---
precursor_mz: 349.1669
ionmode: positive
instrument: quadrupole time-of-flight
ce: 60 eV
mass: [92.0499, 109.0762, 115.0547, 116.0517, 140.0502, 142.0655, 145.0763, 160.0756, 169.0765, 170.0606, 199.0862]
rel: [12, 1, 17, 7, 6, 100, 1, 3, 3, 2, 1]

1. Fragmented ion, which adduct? [M+H]+
2. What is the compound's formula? C20H20N4O2
3. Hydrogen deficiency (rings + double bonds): 13
4. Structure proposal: Cc1cc(C(=O)NCCC(=O)NCc2ccccn2)nc2ccccc12
5. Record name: 3-[(4-methylquinolin-2-yl)formamido]-N-[(pyridin-2-yl)methyl]propanamide
